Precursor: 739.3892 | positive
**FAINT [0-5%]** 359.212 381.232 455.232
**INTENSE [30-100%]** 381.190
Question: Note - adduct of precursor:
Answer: [2M+Na]+
Question: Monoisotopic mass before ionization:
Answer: 358.2005
Question: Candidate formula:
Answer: C19H26N4O3
Question: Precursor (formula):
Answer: C38H52N8NaO6+
Question: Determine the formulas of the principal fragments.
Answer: 381.190 C19H26N4NaO3+
Question: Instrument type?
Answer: Bruker timsTOF Pro 2
Question: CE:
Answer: 40 eV
Question: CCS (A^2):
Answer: 275.9
